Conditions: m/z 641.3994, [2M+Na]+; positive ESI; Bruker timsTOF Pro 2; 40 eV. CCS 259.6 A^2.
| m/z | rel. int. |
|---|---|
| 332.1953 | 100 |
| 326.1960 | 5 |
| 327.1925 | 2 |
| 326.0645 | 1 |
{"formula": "C16H27N3O3"}
